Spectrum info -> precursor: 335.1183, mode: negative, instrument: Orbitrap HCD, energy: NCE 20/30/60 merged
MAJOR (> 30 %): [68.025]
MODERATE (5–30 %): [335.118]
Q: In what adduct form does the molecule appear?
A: [M-H]-
Q: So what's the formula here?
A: C15H20N4O3S
Q: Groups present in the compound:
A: ketone, sulfonamide, benzene ring
Q: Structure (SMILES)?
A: CC(=O)c1ccc(S(=O)(=O)NC(Cn2nccn2)C(C)C)cc1
